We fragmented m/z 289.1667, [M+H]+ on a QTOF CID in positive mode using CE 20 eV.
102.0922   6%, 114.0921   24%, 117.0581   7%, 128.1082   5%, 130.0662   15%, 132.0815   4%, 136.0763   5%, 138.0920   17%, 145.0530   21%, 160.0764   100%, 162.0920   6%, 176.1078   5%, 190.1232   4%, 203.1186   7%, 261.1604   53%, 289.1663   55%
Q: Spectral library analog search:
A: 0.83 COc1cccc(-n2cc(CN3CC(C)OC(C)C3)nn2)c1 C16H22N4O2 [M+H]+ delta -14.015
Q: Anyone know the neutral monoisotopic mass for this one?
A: 288.1586
Q: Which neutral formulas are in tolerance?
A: C8H20N10S (+0.4 ppm), C10H23F3N4S (-0.4 ppm), C15H20N4O2 (+2.8 ppm); 16 CHNOPSFCl formulas within 10 ppm
Q: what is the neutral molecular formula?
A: C15H20N4O2
Q: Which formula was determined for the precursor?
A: C15H21N4O2+
Q: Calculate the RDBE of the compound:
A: 8
Q: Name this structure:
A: (3R)-4-{[1-(3-methoxyphenyl)-1H-1,2,3-triazol-4-yl]methyl}-3-methylmorpholine
Q: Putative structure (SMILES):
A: COc1cccc(-n2cc(CN3CCOCC3C)nn2)c1
